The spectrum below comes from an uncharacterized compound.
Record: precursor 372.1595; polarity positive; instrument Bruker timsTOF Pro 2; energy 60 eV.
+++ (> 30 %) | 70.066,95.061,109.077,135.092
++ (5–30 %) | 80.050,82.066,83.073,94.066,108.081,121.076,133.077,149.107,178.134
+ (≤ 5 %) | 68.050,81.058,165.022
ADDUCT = [M+H]+
FORMULA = C19H22ClN5O
SMILES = Cn1nccc1C1CCCN(CCc2nc(-c3ccc(Cl)cc3)no2)C1
